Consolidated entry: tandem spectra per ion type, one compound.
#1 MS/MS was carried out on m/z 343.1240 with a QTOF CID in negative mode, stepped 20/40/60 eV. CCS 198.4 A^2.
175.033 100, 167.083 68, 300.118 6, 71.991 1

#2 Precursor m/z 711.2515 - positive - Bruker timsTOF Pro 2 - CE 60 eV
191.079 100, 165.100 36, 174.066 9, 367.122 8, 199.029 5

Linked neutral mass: 344.1313 from 343.1240 as [M-H]-, 344.1311 from 711.2515 as [2M+Na]+
Q: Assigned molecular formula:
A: C17H20N4O2S
Q: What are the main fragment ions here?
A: from the [M-H]- precursor, 300.118 C16H18N3OS-, 175.033 C9H7N2S-, 167.083 C8H11N2O2-
Q: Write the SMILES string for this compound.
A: NC(=O)C1CCCCC1NC(=O)Nc1nc(-c2ccccc2)cs1
